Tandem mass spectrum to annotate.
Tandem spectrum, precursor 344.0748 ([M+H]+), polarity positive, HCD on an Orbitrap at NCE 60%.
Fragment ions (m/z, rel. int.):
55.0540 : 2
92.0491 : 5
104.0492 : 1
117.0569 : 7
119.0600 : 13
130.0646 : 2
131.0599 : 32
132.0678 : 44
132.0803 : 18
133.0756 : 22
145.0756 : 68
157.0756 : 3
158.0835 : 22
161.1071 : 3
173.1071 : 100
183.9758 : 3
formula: C17H18BrN3
smiles: CCCn1c(CNc2ccc(Br)cc2)nc2ccccc21
